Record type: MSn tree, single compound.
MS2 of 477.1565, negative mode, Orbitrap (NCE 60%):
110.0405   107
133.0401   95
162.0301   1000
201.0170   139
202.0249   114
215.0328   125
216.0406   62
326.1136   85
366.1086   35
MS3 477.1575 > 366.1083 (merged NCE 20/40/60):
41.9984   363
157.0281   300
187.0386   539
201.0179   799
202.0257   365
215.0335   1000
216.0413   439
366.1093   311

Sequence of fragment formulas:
C25H22FN4O5- -(C6H6FN)-> C19H16N3O5-
{"adduct": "[M-H]-", "formula": "C25H23FN4O5", "smiles": "N(C(=O)Cn1c(=O)n(CCc2ccc(OC)c(OC)c2)c(=O)c2ncccc21)c1ccc(F)cc1"}
